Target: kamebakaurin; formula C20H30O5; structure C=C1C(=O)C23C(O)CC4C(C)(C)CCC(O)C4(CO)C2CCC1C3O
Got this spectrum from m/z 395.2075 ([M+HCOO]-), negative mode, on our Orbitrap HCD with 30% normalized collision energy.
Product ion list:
Peak m/z, Int. [%], annotation
44.9979, 100, 
313.1813, 2, C20H25O3-
331.1915, 12, C20H27O4-
349.2020, 5, C20H29O5-
395.2079, 2, 
